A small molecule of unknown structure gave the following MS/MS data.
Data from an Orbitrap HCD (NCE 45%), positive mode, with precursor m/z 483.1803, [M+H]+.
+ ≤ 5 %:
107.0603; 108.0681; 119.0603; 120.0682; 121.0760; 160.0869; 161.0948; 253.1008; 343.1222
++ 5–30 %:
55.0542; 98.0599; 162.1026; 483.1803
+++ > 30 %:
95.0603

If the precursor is [M+H]+, then M = 483.1803 - 1.0073 = 482.1730 Da.
Of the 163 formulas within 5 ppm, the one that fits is C23H26N6O4S (-1.2 ppm, RDBE 14).
Candidate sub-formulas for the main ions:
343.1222 C17H19N4O2S+, loss of C6H8N2O2
162.1026 C9H12N3+, loss of C14H15N3O4S
160.0869 C9H10N3+, loss of C14H17N3O4S
121.0760 C7H9N2+, loss of C16H18N4O4S
107.0603 C6H7N2+, loss of C17H20N4O4S
98.0599 C5H8NO+, loss of C18H19N5O3S
95.0603 C5H7N2+, loss of C18H20N4O4S
55.0542 C4H7+, loss of C19H20N6O4S
The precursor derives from 1-{2-METHYL-5-[5-(PYRROLIDINE-1-CARBONYL)-1,2,4-OXADIAZOL-3-YL]BENZENESULFONYL}-4-(PYRIDIN-2-YL)PIPERAZINE (C23H26N6O4S), SMILES Cc1ccc(-c2noc(C(=O)N3CCCC3)n2)cc1S(=O)(=O)N1CCN(c2ccccn2)CC1.
